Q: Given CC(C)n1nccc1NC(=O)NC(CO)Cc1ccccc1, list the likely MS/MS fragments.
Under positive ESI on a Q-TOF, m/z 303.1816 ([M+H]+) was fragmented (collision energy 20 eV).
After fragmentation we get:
84.056 Th / 23 [C3H6N3+], 110.035 Th / 28 [C4H4N3O+], 117.071 Th / 27 [C9H9+], 126.103 Th / 26 [C6H12N3+], 152.082 Th / 100 [C7H10N3O+], 152.107 Th / 97 [C9H14NO+], 261.135 Th / 50 [C13H17N4O2+], 303.182 Th / 62 [C16H23N4O2+].
CCS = 171.6
